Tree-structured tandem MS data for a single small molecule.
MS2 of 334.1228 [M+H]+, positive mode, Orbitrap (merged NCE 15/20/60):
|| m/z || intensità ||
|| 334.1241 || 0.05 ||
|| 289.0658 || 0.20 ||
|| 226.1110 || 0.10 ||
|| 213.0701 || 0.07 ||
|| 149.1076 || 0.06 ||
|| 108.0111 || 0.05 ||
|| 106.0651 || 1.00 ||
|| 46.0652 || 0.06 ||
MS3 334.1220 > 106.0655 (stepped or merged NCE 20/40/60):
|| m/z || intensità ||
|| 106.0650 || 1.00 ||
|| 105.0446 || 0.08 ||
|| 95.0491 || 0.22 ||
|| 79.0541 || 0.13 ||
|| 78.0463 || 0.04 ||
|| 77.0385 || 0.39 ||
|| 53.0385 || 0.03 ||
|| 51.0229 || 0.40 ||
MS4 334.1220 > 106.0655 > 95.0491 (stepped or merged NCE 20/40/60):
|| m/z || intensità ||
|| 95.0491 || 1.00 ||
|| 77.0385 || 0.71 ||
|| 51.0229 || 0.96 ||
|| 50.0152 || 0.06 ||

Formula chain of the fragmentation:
C16H20N3O3S+ -(C9H12N2O3S)-> C7H8N+
{"formula": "C16H19N3O3S", "smiles": "CN(C)S(=O)(=O)N(CC(=O)Nc1ccccc1)c1ccccc1"}
